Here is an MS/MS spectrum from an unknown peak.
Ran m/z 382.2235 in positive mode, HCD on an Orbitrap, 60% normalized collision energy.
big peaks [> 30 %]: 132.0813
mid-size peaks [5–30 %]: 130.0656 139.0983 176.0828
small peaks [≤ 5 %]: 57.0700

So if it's [M+H]+, the molecule itself is 382.2235 - 1.0073 = 381.2162 Da.
Taking C21H27N5O2 from the 18 candidates at 5 ppm (-0.7 ppm error, RDBE 11).
Which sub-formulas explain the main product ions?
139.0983 C6H11N4+, loss of C15H17NO2
132.0813 C9H10N+, loss of C12H18N4O2
130.0656 C9H8N+, loss of C12H20N4O2
57.0700 C4H9+, loss of C17H19N5O2; butyl cation
Here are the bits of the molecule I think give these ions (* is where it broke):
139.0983 *N1CCn2c(C)nnc2C1
132.0813 *C1Cc2ccccc2CN1*
130.0656 *C1Cc2ccccc2CN1*
57.0700 *CC(C)C
Spectrum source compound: Cc1nnc2n1CCN(C(=O)C1Cc3ccccc3CN1C(=O)CC(C)C)C2, C21H27N5O2.
